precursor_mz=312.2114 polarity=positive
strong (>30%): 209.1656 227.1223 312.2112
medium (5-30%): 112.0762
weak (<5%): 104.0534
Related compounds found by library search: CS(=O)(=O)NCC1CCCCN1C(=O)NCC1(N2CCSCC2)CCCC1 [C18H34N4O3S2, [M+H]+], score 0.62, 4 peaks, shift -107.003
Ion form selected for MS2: [M+H]+
exact_mass_neutral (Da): 311.2031
Empirical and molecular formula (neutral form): C16H29N3OS
Formula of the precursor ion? C16H30N3OS+
What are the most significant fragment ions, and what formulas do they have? 227.1223 C11H19N2OS+, 209.1656 C12H21N2O+, 112.0762 C6H10NO+
Which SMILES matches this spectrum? CN(C(=O)NCC1(N2CCSCC2)CCCC1)C1CCC1
MS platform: Bruker timsTOF Pro 2
Which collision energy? 20 eV
